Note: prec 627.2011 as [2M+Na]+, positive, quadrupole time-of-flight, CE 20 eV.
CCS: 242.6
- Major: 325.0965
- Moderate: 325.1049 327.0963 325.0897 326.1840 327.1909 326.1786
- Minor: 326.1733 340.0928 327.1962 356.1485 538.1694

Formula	C16H15FN2O3
Precursor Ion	C32H30F2N4NaO6+
Rdbe	10
